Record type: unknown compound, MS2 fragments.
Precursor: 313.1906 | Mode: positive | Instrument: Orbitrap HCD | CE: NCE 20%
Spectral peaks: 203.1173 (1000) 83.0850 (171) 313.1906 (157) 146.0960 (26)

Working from [M+H]+: M = 313.1906 - 1.0073 = 312.1833 Da.
Searched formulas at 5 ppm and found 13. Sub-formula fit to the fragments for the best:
C9H22F2N8O2 -0.2 ppm, 100%
C14H25ClN6 +1.3 ppm, 100%
C19H24N2O2 -1.5 ppm, 100%
C10H26FN6O2P -1.8 ppm, 98%
C12H21FN8O +3.5 ppm, 100%
Tie-break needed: C19H24N2O2 = C14H25ClN6 on fragment coverage. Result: C19H24N2O2 (-1.5 ppm, RDBE 9).
Taking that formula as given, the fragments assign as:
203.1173 C12H15N2O+, loss of C7H10O
83.0850 C6H11+, loss of C13H14N2O2
State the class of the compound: Tetrahydroisoquinolines
This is Praziquantel (C19H24N2O2): O=C(C1CCCCC1)N1CC(=O)N2CCc3ccccc3C2C1
